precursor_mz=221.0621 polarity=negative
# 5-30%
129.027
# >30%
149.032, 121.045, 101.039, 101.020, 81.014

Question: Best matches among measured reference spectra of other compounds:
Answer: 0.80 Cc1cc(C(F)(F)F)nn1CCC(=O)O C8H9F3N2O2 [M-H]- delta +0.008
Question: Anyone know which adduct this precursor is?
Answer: [M-H]-
Question: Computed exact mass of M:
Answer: 222.0692
Question: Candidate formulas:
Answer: C12H11FO3 (+0.7 ppm), C10H13F3S (+1.7 ppm), C8H10N6S (+2.8 ppm), C9H12F2O4 (-4.5 ppm), C7H12ClFN4O (+4.5 ppm); 7 CHNOPSFCl formulas within 5 ppm
Question: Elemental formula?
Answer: C12H11FO3
Question: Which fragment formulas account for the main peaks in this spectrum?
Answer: 121.045 C8H6F-, 101.039 C8H5-
Question: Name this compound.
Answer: 4-(3-Fluorophenyl)-2-oxabicyclo[2.1.1]hexane-5-carboxylic acid
Question: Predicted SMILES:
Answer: O=C(O)C1C2CC1(c1cccc(F)c1)CO2
Question: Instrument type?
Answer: Orbitrap ID-X
Question: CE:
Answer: NCE 60%
